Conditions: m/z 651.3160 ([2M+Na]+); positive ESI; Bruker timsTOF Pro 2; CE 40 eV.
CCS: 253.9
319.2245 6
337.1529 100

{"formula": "C18H22N2O3", "fragments": "337.1529 C18H22N2NaO3+"}
